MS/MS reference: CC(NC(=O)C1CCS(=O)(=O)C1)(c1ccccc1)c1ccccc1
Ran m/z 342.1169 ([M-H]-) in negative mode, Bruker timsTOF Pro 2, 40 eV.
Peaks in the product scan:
63.9628 (rel. 81);
64.9708 (rel. 21);
90.9864 (rel. 100);
101.0065 (rel. 3);
112.9953 (rel. 2);
119.0161 (rel. 4);
198.1021 (rel. 2);
200.1083 (rel. 3);
276.1415 (rel. 53);
278.1554 (rel. 10)
